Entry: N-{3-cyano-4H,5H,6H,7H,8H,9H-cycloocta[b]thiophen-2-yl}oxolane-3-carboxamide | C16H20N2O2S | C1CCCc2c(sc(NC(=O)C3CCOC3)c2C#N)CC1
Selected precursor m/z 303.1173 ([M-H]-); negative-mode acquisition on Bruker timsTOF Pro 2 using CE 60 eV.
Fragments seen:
mass;rel. int.
135.0027;1.00
141.0464;0.46
148.0111;0.12
149.0173;0.27
157.0407;0.26
161.0175;0.42
170.0488;0.18
171.0919;0.20
CCS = 176.9
